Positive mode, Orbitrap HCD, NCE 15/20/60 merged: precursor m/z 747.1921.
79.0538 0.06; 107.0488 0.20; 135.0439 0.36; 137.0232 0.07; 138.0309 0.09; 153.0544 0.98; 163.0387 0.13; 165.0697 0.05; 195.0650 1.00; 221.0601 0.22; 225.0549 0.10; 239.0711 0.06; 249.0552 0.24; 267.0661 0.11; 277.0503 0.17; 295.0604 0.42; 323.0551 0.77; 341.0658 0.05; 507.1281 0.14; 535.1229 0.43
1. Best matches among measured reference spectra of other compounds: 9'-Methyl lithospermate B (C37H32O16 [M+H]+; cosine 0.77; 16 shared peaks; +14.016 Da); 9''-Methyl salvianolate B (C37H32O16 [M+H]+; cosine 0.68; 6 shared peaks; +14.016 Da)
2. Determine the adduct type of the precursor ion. [M+H]+
3. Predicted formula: C38H34O16
4. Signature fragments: 163.0387 = caffeoyl acylium, 107.0488 = hydroxybenzyl
5. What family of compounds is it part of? Phenylpropanoids and polyketides / 2-arylbenzofuran flavonoids
6. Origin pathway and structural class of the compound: Shikimates and Phenylpropanoids / Lignans / Neolignans
7. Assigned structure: COC(=O)C(Cc1ccc(O)c(O)c1)OC(=O)C=Cc1ccc(O)c2c1C(C(=O)OC(Cc1ccc(O)c(O)c1)C(=O)OC)C(c1ccc(O)c(O)c1)O2
8. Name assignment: Dimethyl lithospermate B
